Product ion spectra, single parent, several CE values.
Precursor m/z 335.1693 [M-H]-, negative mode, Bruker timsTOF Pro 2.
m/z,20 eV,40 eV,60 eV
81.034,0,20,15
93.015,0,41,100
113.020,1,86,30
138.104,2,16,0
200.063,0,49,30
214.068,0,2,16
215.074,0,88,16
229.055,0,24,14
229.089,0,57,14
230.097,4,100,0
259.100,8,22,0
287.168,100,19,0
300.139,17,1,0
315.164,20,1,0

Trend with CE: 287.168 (C16H20FN4-) dominant early, 93.015 (C6H2F-) dominant late.
FRAGMENTS	315.164 C17H20FN4O-, 300.139 C16H17FN4O-, 287.168 C16H20FN4-, 259.100 C13H12FN4O-, 229.089 C12H10FN4-, 138.104 C7H12N3-, 113.020 C6H3F2-, 93.015 C6H2F-
FORMULA	C17H22F2N4O
SMILES	CC(c1cc(F)ccc1F)N(C)C(=O)Nc1cnn(C(C)(C)C)c1
